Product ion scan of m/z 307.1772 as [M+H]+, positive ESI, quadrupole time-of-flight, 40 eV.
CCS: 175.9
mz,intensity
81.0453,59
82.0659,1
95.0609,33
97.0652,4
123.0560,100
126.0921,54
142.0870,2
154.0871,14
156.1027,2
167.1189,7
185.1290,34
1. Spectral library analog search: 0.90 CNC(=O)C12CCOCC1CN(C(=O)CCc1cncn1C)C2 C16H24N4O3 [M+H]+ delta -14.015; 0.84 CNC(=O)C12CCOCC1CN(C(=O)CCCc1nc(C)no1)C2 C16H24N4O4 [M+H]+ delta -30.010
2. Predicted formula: C15H22N4O3
3. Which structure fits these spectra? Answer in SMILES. C12(C(=O)NC)CCOCC1CN(C(=O)CCc1c[nH]cn1)C2
4. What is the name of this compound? (3aR,7aR)-2-[3-(1H-imidazol-4-yl)propanoyl]-N-methyl-octahydropyrano[3,4-c]pyrrole-7a-carboxamide
